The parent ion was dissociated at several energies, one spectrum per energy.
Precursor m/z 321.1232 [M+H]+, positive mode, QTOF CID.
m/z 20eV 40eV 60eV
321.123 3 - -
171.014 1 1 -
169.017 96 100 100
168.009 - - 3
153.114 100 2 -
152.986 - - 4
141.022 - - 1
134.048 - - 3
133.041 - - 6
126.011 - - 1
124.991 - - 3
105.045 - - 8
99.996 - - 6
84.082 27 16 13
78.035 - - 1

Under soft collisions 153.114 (C7H13N4+) leads; under hard collisions 169.017 (C7H6ClN2O+) leads.
formula	C14H17ClN6O
smiles	Cc1nccc(NC(=O)N2CCCC(n3ccnn3)C2)c1Cl
